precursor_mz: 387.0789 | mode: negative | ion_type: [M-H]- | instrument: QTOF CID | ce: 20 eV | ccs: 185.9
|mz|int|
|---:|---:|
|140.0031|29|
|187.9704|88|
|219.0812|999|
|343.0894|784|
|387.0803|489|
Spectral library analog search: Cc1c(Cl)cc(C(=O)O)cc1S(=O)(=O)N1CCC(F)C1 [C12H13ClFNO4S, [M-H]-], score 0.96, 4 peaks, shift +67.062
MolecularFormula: C16H21ClN2O5S
Total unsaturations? 7
What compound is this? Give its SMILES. Cc1c(C(=O)O)cc(Cl)cc1S(=O)(=O)N1CCC2OCCN(C)C2C1
